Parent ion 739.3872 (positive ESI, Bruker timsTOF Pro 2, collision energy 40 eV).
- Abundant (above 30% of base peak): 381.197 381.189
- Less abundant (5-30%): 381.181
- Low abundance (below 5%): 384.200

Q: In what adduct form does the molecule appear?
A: [2M+Na]+
Q: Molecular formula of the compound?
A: C19H26N4O3
